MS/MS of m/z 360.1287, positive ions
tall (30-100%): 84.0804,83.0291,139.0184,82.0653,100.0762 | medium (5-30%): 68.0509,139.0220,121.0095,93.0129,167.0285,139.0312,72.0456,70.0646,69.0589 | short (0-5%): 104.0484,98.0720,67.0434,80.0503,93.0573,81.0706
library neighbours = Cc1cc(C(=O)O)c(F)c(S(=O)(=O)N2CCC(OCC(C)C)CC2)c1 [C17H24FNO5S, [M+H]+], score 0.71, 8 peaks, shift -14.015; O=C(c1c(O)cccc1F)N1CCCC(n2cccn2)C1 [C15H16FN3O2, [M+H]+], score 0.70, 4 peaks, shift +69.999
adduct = [M+H]+
formula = C16H22FNO5S
diagnostic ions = 84.0804 = tetrahydropyridinium (piperidine type)
smiles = C(=O)(O)c1ccc(S(=O)(=O)N2CCC(OCC(C)C)CC2)cc1F
instrument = Bruker timsTOF Pro 2
collision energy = 60 eV
ccs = 182.3
